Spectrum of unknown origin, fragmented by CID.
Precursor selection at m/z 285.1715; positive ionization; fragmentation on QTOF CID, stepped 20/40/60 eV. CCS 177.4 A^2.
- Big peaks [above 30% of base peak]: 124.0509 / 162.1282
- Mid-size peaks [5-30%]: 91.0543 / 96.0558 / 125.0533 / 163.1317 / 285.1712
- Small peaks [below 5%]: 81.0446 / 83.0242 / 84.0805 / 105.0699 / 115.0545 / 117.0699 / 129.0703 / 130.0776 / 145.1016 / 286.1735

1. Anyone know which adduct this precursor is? [M+H]+
2. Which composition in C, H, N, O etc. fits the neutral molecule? C16H20N4O
3. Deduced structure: Cn1nccc1NC(=O)N1CCC(c2ccccc2)CC1
